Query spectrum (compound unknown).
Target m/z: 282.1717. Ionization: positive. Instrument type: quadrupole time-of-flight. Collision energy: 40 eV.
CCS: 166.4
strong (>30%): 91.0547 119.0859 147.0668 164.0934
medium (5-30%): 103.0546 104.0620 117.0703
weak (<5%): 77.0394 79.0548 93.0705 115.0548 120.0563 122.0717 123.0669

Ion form [M+H]+; neutral M computed as 282.1717 - 1.0073 = 281.1644.
Even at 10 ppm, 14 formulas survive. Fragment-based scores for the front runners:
C16H19N5 +1.3 ppm, 99%
C13H20FN5O -2.7 ppm, 99%
C15H24ClN3 -5.2 ppm, 60%
Fragment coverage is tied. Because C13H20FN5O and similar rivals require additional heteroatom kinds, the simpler C16H19N5 is chosen (+1.3 ppm; RDBE 10).
My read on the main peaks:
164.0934 C7H10N5+, loss of C9H10
147.0668 C7H7N4+, loss of C9H13N
119.0859 C9H11+, loss of C7H9N5
117.0703 C9H9+, loss of C7H11N5
115.0548 C9H7+, loss of C7H13N5
104.0620 C8H8+, loss of C8H12N5
103.0546 C8H7+, loss of C8H13N5
91.0547 C7H7+, loss of C9H13N5; benzyl/tropylium
77.0394 C6H5+, loss of C10H15N5; phenyl
Which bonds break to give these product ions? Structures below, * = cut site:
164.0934 *Nc1nc(C)nc2c1cnn2C
147.0668 *c1nc(C)nc2c1cnn2C
119.0859 *C(C)c1ccccc1C
117.0703 *C(C)c1ccccc1C
Result: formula C16H19N5, SMILES c1(C(C)Nc2nc(C)nc3c2cnn3C)ccccc1C
